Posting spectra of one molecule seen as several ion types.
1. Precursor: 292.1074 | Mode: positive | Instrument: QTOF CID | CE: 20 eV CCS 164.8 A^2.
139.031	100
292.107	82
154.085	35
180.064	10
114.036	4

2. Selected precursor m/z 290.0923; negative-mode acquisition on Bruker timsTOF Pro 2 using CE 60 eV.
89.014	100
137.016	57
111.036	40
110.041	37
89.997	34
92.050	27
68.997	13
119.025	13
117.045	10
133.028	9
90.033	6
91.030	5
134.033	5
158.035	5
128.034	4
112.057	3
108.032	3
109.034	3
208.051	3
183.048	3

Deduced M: 291.1001 from 292.1074 as [M+H]+; 291.0996 from 290.0923 as [M-H]-.
Candidate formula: C12H13F4N3O. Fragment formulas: from the [M+H]+ precursor, 180.064 C7H9F3NO+; 154.085 C6H11F3N+; 139.031 C6H4FN2O+. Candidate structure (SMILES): O=C(Nc1ccncc1F)N1CCC(C(F)(F)F)CC1. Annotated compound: N-(3-fluoropyridin-4-yl)-4-(trifluoromethyl)piperidine-1-carboxamide.
